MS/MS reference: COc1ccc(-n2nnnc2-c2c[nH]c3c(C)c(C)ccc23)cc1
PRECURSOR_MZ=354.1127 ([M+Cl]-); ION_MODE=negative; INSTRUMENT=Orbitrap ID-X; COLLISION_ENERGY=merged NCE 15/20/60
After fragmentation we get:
**Big peaks [over 30%]** 318.1361
**Mid-size peaks [5 to 30%]** 290.1299, 183.0793, 169.0763, 118.0291, 42.0093
